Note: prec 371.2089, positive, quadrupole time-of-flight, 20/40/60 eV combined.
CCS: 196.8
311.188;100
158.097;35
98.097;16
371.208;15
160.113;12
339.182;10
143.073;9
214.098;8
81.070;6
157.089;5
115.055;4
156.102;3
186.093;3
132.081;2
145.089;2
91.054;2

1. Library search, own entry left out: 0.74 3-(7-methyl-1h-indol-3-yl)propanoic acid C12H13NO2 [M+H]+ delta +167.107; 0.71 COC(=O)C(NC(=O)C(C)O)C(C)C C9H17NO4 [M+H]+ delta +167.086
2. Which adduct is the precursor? [M+H]+
3. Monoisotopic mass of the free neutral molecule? 370.2005
4. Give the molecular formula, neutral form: C20H26N4O3
5. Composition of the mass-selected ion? C20H27N4O3+
6. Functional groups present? ester, amide, methoxy, benzene ring
7. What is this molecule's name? methyl 1-{2-[5-methyl-1-(4-methylphenyl)-1H-1,2,3-triazol-4-yl]acetamido}cyclohexane-1-carboxylate
8. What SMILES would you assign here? COC(=O)C1(NC(=O)Cc2nnn(-c3ccc(C)cc3)c2C)CCCCC1
